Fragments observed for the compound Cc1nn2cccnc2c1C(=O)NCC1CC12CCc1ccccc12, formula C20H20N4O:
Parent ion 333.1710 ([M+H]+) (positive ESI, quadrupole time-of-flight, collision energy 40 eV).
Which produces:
strong (>30%): 160.051 [C8H6N3O+]
medium (5-30%): 105.045
weak (<5%): 132.056 [C7H6N3+]
Collision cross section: 170.0
